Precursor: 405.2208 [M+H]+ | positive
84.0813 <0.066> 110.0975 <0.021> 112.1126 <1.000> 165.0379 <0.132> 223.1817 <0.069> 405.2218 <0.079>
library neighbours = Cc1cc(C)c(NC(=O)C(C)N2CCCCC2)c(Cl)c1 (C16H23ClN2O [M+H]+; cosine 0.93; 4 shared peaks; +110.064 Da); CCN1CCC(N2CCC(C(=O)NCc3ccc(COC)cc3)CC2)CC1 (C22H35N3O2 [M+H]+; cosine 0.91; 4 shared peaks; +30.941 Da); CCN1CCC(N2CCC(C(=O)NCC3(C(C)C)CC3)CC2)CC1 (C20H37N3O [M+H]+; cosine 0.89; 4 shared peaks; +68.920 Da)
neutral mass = 404.2134
candidate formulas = C22H32N2O3S (+0.4 ppm), C22H29F5O (-0.8 ppm), C14H28F4N6O3 (-5.9 ppm); 85 CHNOPSFCl formulas within 10 ppm
formula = C22H32N2O3S
fragments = 223.1817 C13H23N2O+, 165.0379 C9H9OS+, 112.1126 C7H14N+
diagnostic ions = 84.0813 = tetrahydropyridinium (piperidine type)
smiles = CCN1CCC(N(C(=O)CCS(=O)(=O)c2ccc3c(c2)CCC3)C2CC2)CC1
instrument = Bruker timsTOF Pro 2
collision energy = 40 eV
ccs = 197.9
